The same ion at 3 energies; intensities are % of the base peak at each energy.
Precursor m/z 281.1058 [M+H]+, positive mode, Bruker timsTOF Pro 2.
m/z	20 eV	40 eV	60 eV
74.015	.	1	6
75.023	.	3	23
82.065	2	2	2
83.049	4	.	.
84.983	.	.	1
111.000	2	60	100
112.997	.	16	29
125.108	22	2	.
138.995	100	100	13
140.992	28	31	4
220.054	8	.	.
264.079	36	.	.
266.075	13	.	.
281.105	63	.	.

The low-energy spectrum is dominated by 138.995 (C7H4ClO+), the high-energy spectrum by 111.000 (C6H4Cl+).
Neutral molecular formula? C14H17ClN2O2
Suggested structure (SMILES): NC(=O)CC1CCN(C(=O)c2cccc(Cl)c2)CC1
What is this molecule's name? 2-[1-(3-chlorobenzoyl)piperidin-4-yl]acetamide
